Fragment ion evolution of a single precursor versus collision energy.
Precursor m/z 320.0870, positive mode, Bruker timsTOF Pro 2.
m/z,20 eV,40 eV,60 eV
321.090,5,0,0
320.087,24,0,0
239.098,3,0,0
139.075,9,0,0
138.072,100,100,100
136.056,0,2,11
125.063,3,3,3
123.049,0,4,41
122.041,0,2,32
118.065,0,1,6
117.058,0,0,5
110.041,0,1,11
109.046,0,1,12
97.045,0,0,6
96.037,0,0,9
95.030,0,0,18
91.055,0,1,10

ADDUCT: [M+H]+
FRAGMENTS: 138.072 C8H9FN+; 136.056 C8H7FN+; 122.041 C7H5FN+; 110.041 C6H5FN+; 109.046 C7H6F+; 95.030 C6H4F+
FORMULA: C15H14FN3O2S
SMILES: CN(CC1=Nc2ccccc2S(=O)(=O)N1)c1ccc(F)cc1
